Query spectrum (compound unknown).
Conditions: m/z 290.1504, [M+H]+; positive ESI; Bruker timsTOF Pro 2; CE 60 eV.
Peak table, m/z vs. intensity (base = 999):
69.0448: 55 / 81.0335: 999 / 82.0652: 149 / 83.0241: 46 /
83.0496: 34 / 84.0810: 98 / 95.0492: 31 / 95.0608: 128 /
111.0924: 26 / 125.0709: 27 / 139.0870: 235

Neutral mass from [M+H]+: 290.1504 - 1.0073 = 289.1431 Da.
10 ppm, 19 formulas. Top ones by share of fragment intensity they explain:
C8H19N9OS -0.7 ppm, 100%
C15H19N3O3 +1.7 ppm, 100%
C12H20FN3O4 -2.3 ppm, 100%
C13H16FN7 -6.9 ppm, 100%
While C15H19N3O3 and C13H16FN7 explain an equal share of the peaks, the assignment goes to C15H19N3O3 (+1.7 ppm, RDBE 8).
Sub-formulas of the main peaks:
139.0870 C7H11N2O+, loss of C8H9NO2
95.0608 C5H7N2+, loss of C10H13NO3
84.0810 C5H10N+, loss of C10H10N2O3; tetrahydropyridinium (piperidine type)
83.0241 C3H3N2O+, loss of C12H17NO2
82.0652 C5H8N+, loss of C10H12N2O3
81.0335 C5H5O+, loss of C10H15N3O2
69.0448 C3H5N2+, loss of C12H15NO3
Assigned: 3-(furan-2-yl)-1-[3-(3-methyl-1,2,4-oxadiazol-5-yl)piperidin-1-yl]propan-1-one / C15H19N3O3 / Cc1noc(C2CCCN(C(=O)CCc3ccco3)C2)n1
